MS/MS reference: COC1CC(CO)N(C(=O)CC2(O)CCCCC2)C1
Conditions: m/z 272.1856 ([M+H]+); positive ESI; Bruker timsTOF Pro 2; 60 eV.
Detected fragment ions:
132.102		13.6
100.076		25.5
100.039		22.4
95.086		100.0
93.071		19.9
91.054		8.9
82.065		48.8
82.029		17.4
81.070		28.6
80.049		11.9
79.054		27.2
77.039		23.2
